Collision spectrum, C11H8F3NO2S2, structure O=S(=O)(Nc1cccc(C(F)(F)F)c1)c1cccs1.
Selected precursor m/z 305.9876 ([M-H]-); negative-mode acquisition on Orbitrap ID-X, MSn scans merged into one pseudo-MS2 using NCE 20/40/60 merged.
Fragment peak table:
m/z (Th)	relative abundance
70.9958	2
81.9877	2
82.9955	11
96.9988	19
98.9908	4
118.0099	3
138.0161	4
158.0222	16
159.0296	27
305.9875	100
